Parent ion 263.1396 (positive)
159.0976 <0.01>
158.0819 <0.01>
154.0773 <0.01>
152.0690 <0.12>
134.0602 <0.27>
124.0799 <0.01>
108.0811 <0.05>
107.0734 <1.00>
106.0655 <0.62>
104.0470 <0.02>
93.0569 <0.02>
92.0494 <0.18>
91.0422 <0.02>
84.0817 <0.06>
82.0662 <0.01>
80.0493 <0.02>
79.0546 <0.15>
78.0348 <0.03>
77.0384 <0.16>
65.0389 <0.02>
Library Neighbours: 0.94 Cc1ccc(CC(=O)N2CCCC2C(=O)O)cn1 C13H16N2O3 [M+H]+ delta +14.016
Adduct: [M+H]+
Formula: C14H18N2O3
Smiles: Cc1ccc(CC(=O)N2CCCCC2C(=O)O)cn1
Instrument: Bruker timsTOF Pro 2
Collision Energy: 60 eV
Ccs: 163.1
